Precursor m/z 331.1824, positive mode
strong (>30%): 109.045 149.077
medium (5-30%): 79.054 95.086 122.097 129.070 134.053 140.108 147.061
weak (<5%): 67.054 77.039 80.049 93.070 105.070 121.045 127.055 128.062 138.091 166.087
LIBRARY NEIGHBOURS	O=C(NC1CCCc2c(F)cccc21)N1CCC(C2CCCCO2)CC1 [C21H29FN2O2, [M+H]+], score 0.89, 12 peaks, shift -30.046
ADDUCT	[M+H]+
FORMULA	C19H23FN2O2
PRECURSOR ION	C19H24FN2O2+
FRAGMENTS	149.077 C10H10F+, 140.108 C8H14NO+, 129.070 C10H9+, 109.045 C7H6F+, 95.086 C7H11+
DIAGNOSTIC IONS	109.045 = fluorobenzyl
GROUPS	urea; benzene ring; pyrrolidine; aryl fluoride
SMILES	O=C(NC(c1ccc(F)cc1)C1CC1)N1CC2C3CCC(O3)C2C1
INSTRUMENT	Bruker timsTOF Pro 2
COLLISION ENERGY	40 eV
CCS	180.2
